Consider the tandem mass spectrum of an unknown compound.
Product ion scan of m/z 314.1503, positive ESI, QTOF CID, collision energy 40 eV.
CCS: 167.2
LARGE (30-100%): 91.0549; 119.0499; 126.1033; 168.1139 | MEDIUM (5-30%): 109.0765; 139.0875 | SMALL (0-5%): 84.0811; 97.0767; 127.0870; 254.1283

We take [M+H]+, so the intact neutral weighs 314.1503 - 1.0073 = 313.1430 Da.
Taking C17H19N3O3 from the 35 candidates at 10 ppm (+1.2 ppm error, RDBE 10).
Main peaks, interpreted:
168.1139 C8H14N3O+, loss of C9H6O2
126.1033 C6H12N3+, loss of C11H8O3
119.0499 C8H7O+, loss of C9H13N3O2
109.0765 C6H9N2+, loss of C11H11NO3
91.0549 C7H7+, loss of C10H13N3O3; benzyl/tropylium
Pieces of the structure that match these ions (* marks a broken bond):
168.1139 *N1CCCC(c2noc(C)n2)C1
119.0499 *C1COc2ccccc21
Our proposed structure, c1(C)nc(C2CCCN(C(=O)C3COc4ccccc43)C2)no1, matches the formula C17H19N3O3.
